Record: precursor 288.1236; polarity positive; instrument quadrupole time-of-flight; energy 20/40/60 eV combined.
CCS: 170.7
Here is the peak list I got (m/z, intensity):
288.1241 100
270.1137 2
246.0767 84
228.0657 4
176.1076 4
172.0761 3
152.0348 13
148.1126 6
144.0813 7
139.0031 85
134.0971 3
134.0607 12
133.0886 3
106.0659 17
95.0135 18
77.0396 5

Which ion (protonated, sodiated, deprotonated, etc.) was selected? [M+H]+. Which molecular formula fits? C16H17NO4. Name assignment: 5-{methyl[4-(propan-2-yl)phenyl]carbamoyl}furan-2-carboxylic acid. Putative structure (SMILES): CC(C)c1ccc(N(C)C(=O)c2ccc(C(=O)O)o2)cc1.
